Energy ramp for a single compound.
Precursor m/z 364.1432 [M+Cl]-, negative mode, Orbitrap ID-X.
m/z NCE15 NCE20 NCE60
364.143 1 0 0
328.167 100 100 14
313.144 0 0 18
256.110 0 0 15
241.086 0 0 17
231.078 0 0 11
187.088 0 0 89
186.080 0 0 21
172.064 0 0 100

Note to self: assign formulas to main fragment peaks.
328.167 C18H22N3O3-, 313.144 C17H19N3O3-, 256.110 C14H14N3O2-, 187.088 C11H11N2O-
Composition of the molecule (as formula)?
C18H23N3O3
SMILES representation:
COc1cccc(-c2nc(C(=O)N3CCOCC3(C)C)c(C)[nH]2)c1
